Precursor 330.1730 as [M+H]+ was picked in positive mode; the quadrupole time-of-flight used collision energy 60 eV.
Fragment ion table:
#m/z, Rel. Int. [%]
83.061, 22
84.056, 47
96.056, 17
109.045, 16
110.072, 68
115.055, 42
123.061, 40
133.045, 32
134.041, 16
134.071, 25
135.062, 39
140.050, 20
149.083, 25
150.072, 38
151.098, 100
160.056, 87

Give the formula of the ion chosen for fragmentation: C17H21FN5O+. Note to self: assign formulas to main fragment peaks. 160.056 C10H7FN+; 151.098 C7H11N4+; 123.061 C8H8F+; 115.055 C9H7+; 84.056 C3H6N3+. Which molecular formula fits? C17H20FN5O. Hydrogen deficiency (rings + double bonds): 10. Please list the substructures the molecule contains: amide; tertiary amine; benzene ring; aryl fluoride. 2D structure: Cc1nnc2n1CC(C(=O)N1CCc3cc(F)ccc3C1)N(C)C2.
